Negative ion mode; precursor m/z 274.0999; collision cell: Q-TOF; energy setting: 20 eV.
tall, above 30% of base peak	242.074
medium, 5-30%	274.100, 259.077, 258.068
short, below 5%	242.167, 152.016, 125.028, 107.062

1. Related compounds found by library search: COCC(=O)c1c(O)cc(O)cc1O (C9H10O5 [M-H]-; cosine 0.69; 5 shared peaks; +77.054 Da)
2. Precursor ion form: [M-H]-
3. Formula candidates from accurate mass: C14H14FN3O2 (+0.6 ppm), C14H17N3OS (-7.5 ppm), C8H19ClFN3O4 (+8.6 ppm); 24 CHNOPSFCl formulas within 10 ppm
4. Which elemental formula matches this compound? C14H14FN3O2
5. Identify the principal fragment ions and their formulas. 259.077 C13H10FN3O2-, 258.068 C13H9FN3O2-, 242.074 C13H9FN3O-
6. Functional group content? amide, methoxy, benzene ring, pyrazole, aryl fluoride
7. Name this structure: 5-cyclopropyl-N-(4-fluoro-2-methoxyphenyl)-1H-pyrazole-3-carboxamide
8. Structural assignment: c1cc(F)cc(OC)c1NC(=O)c1cc(C2CC2)[nH]n1
